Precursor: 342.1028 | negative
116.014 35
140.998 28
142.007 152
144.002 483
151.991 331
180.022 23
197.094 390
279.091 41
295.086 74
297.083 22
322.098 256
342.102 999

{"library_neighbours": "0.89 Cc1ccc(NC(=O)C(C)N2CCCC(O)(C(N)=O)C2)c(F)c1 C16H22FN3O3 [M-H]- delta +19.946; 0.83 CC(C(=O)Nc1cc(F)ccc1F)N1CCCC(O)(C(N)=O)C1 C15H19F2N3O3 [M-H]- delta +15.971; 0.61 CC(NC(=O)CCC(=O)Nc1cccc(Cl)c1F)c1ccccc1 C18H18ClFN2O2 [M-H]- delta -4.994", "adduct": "[M-H]-", "candidate_formulas": "C15H19ClFN3O3 (+0.5 ppm), C10H16F3N5O5 (-0.8 ppm), C11H20F2N3O5P (-2.3 ppm), C16H14FN5O3 (+5.9 ppm); 66 CHNOPSFCl formulas within 10 ppm", "formula": "C15H19ClFN3O3", "smiles": "C1(O)(C(N)=O)CCCN(C(C)C(=O)Nc2cc(Cl)ccc2F)C1", "instrument": "Bruker timsTOF Pro 2", "collision_energy": "stepped 20/40/60 eV", "ccs": "176.3"}
